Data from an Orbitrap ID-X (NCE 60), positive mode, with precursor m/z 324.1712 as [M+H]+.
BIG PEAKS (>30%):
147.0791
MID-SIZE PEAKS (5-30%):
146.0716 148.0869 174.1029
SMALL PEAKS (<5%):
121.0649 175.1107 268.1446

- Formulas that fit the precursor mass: C11H23ClFN7O (+0.8 ppm), C10H23FN7O2P (+1.3 ppm), C19H21N3O2 (+1.7 ppm); 15 CHNOPSFCl formulas within 5 ppm
- Formula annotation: C19H21N3O2
- Determine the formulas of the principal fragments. 268.1446 C16H18N3O+, 174.1029 C10H12N3+, 148.0869 C8H10N3+, 147.0791 C8H9N3+, 146.0716 C8H8N3+
- How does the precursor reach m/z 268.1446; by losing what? C3H4O
- Proposed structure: CCC(=O)N=c1n(C)c2ccccc2n1CCOc1ccccc1
